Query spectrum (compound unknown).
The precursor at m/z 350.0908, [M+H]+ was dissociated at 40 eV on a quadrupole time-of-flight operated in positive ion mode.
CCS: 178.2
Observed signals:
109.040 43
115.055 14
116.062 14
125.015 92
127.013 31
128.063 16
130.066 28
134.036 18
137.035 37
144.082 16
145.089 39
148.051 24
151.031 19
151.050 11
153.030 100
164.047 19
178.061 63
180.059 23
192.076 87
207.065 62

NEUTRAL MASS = 349.0829
PRECURSOR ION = C16H17ClN3O4+
FRAGMENTS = 192.076 C9H10N3O2+; 153.030 C6H5N2O3+; 125.015 C7H6Cl+
DIAGNOSTIC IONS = 125.015 = chlorobenzyl
FORMULA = C16H16ClN3O4
RDBE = 10
GROUPS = carboxylic acid, amide, benzene ring, morpholine, pyrazole, aryl chloride
SMILES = Cn1ncc(C(=O)O)c1C(=O)N1CCOC(c2ccc(Cl)cc2)C1
